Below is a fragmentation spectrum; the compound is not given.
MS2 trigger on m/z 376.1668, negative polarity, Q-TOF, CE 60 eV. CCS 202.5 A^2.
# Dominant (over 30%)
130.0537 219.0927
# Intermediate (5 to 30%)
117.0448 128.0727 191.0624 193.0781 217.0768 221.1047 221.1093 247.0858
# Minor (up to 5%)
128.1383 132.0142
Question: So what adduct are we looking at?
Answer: [M-H]-
Question: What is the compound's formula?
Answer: C22H23N3O3
Question: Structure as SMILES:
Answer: O=C(O)C1CCCN(C(=O)CCc2nc3ccccc3n2-c2ccccc2)C1
